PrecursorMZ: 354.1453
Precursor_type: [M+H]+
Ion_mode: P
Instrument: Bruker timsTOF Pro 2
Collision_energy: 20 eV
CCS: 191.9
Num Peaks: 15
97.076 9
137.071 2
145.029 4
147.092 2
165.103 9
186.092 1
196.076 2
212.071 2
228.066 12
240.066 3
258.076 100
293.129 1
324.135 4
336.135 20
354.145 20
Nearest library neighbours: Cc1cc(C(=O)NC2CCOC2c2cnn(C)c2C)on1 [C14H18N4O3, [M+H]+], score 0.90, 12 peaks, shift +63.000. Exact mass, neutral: 353.1376. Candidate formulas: C19H19N3O4 (+1.3 ppm), C11H23F4N3O3S (-4.5 ppm), C12H21F6N3S (+5.6 ppm), C18H22F2NO2P (+6.8 ppm), C19H20ClN5 (-7.6 ppm); 67 CHNOPSFCl formulas within 10 ppm. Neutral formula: C19H19N3O4. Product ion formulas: 336.135 C19H18N3O3+; 258.076 C14H12NO4+; 228.066 C13H10NO3+. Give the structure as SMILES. Cc1c(C2OCCC2NC(=O)c2cc3ccccc3c(=O)o2)cnn1C.
